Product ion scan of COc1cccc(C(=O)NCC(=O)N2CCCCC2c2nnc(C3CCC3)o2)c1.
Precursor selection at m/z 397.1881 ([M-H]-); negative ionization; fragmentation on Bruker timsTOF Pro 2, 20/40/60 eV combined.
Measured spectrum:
m/z|RelativeIntensity
98.0598|100
174.0550|74
272.0953|4
315.1395|52
315.1479|53
Ion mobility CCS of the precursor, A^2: 212.6
